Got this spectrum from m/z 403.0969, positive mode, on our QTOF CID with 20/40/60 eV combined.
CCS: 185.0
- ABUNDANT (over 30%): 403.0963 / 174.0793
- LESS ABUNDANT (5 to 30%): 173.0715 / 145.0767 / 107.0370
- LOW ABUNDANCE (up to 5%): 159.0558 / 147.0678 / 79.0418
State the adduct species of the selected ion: [M+H]+. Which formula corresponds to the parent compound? C19H18N2O6S. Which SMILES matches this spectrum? Cc1cc(S(=O)(=O)Nc2ccc3oc(C4CC4)nc3c2)ccc1OCC(=O)O.
